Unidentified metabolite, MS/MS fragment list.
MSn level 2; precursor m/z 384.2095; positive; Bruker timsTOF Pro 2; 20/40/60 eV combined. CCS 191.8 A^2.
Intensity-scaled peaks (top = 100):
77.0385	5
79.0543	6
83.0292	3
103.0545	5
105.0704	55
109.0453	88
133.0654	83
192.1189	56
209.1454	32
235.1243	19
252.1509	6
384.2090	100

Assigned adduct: [M+H]+. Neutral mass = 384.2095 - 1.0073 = 383.2022 Da.
Tolerance 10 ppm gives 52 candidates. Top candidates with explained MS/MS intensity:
C19H27F2N3O3 +0.5 ppm, 100%
C20H31FNO3P -0.9 ppm, 95%
C22H26FN3O2 +3.4 ppm, 100%
C19H30FN3O2S -5.4 ppm, 100%
Candidates C22H26FN3O2 and C19H27F2N3O3 explain the spectrum equally; C22H26FN3O2 is correct (+3.4 ppm, RDBE 11).
Main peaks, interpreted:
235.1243 C13H16FN2O+, loss of C9H11NO
209.1454 C12H18FN2+, loss of C10H9NO2
192.1189 C12H15FN+, loss of C10H12N2O2
109.0453 C7H6F+, loss of C15H21N3O2; fluorobenzyl
105.0704 C8H9+, loss of C14H18FN3O2
Substructure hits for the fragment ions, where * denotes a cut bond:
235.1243 *C(=O)NC1CCN(Cc2ccccc2F)CC1
209.1454 *NC1CCN(Cc2ccccc2F)CC1
192.1189 *C1CCN(Cc2ccccc2F)CC1
109.0453 *Cc1ccccc1F
Assigned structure O=C(NC1CCN(Cc2ccccc2F)CC1)NC1CCOc2ccccc21; molecular formula C22H26FN3O2.
